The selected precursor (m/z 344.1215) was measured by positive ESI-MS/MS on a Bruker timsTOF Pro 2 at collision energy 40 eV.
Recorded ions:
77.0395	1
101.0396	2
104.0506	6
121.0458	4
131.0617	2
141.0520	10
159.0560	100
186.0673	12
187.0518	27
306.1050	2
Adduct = [M+H]+
Fragments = 187.0518 C10H7N2O2+; 141.0520 C8H7F2+
Formula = C18H15F2N3O2
Smiles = Cn1nc(C(=O)NCCc2cc(F)cc(F)c2)c(=O)c2ccccc21
